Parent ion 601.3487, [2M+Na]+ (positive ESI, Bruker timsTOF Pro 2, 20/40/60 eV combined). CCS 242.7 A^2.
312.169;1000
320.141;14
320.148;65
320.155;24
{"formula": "C16H23N3O2", "fragments": "312.169 C16H23N3NaO2+"}
